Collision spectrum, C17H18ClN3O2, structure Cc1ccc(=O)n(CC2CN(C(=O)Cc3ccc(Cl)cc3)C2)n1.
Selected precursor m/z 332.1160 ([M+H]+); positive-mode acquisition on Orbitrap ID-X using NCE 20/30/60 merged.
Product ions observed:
# small (≤ 5 %)
68.049 [C4H6N+] 105.044 [C6H5N2+] 141.066
# medium (5–30 %)
69.033 [C4H5O+] 95.060 [C5H7N2+] 123.055 [C6H7N2O+] 135.091 [C8H11N2+] 151.086 [C8H11N2O+] 180.113 [C9H14N3O+]
# large (> 30 %)
70.065 [C4H8N+] 111.055 [C5H7N2O+] 125.015 [C7H6Cl+] 163.086 [C9H11N2O+] 181.097 222.068 [C12H13ClNO+] 332.116 [C17H19ClN3O2+]
